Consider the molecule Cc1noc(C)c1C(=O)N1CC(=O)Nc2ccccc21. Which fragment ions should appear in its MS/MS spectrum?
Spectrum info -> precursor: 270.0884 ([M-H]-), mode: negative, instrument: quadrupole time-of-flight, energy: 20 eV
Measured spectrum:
m/z:117.046; h:0.065; ann:C7H5N2- / m/z:133.041; h:0.445; ann:C7H5N2O- / m/z:145.041; h:0.193; ann:C8H5N2O- / m/z:161.034; h:0.029 / m/z:186.057; h:0.029 / m/z:187.051; h:0.079 / m/z:189.064; h:0.022 / m/z:213.057; h:0.024 / m/z:214.060; h:0.034 / m/z:228.079; h:0.308; ann:C12H10N3O2- / m/z:229.063; h:0.037 / m/z:270.089; h:1.000; ann:C14H12N3O3-
